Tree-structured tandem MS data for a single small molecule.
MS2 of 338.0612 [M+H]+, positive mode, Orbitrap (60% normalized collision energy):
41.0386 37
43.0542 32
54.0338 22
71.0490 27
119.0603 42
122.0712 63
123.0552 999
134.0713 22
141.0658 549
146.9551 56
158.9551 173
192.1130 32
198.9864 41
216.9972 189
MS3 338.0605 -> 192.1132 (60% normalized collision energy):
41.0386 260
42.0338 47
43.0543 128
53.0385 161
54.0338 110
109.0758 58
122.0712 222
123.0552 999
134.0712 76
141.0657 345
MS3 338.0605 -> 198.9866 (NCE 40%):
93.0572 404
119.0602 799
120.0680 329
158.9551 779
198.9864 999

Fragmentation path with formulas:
C13H17BrN5O+ -(C3H3BrN2)-> C10H14N3O+
C13H17BrN5O+ -(C6H9N3O)-> C7H8BrN2+
From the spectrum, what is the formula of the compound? C13H16BrN5O. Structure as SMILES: C1C(Cn2cc(Br)cn2)CN1C(=O)c1cc(C)n(C)n1.
